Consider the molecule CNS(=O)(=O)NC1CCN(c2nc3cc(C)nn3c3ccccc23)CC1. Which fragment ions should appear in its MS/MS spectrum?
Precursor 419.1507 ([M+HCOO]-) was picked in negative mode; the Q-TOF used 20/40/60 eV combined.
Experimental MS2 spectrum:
m/z  Relative %  label
109.0081  5
196.0870  2
197.0823  21
223.0985  13
280.1573  28  C16H18N5-
373.1444  100  C17H21N6O2S-
Collision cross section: 275.2
